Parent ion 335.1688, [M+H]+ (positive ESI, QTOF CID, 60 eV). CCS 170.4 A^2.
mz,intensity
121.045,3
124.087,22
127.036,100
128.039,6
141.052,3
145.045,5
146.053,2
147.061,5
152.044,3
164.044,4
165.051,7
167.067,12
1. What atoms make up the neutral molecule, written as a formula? C17H20F2N4O
2. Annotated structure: OC1CC(c2cc(F)ccc2F)N(Cc2nnc3n2CCCC3)C1
